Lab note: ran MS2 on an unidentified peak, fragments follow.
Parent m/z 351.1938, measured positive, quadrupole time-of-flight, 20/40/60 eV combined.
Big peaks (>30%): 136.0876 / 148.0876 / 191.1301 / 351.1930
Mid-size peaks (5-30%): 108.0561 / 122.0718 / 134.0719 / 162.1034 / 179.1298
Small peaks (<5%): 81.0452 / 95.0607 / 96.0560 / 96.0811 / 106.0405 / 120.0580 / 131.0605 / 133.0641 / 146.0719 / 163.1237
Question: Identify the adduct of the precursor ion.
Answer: [M+H]+
Question: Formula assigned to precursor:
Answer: C19H23N6O+
Question: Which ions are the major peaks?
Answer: 191.1301 C10H15N4+, 148.0876 C8H10N3+, 136.0876 C7H10N3+
Question: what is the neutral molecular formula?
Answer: C19H22N6O
Question: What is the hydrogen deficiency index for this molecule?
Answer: 12
Question: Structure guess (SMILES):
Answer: c1ccc(-c2noc(CCN3CCCN(c4cccnn4)CC3)n2)cc1
